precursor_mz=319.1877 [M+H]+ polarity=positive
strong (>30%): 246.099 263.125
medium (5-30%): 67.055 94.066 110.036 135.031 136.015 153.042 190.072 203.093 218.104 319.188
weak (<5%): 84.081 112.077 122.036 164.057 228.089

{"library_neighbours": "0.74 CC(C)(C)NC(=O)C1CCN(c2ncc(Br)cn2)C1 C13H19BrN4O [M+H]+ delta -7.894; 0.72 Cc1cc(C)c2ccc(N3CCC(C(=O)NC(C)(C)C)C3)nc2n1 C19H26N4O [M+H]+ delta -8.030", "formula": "C15H22N6O2", "smiles": "CC(C)(C)n1ncc2c(=O)[nH]c(N3CCCC(C(N)=O)C3)nc21", "name": "1-{1-tert-butyl-4-oxo-1H,4H,5H-pyrazolo[3,4-d]pyrimidin-6-yl}piperidine-3-carboxamide", "instrument": "Bruker timsTOF Pro 2", "collision_energy": "20/40/60 eV combined", "ccs": "176.4"}
